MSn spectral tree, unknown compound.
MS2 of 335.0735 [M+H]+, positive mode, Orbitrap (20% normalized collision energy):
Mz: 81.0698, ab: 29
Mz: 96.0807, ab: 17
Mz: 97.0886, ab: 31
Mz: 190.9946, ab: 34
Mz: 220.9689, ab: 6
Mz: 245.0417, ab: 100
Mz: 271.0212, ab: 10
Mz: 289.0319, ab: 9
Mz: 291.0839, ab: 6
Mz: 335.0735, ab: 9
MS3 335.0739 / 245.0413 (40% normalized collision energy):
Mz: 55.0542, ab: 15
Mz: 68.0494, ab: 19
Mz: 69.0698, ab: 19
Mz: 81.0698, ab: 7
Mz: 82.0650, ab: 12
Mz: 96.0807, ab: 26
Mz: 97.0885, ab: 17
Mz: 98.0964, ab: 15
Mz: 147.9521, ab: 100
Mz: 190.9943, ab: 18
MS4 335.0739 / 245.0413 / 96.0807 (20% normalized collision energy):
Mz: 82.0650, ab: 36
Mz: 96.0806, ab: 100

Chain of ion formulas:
C12H19N2O5S2+, minus C3H6O3 gives C9H13N2O2S2+, minus C3H3NO2S2 gives C6H10N+
Formula: C12H18N2O5S2
Smiles: CCOCC1CCCN(S(=O)(=O)c2csnc2C(=O)O)C1
